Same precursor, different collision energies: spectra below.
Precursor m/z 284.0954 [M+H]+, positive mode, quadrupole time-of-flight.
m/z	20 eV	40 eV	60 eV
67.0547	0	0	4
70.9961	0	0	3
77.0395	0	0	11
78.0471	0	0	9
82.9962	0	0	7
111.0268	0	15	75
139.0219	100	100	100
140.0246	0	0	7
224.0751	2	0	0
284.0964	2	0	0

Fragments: 139.0219 C7H7OS+, 111.0268 C6H7S+
Formula: C13H17NO4S
Smiles: Cc1scc(C(=O)N2CCOCC2CC(=O)O)c1C
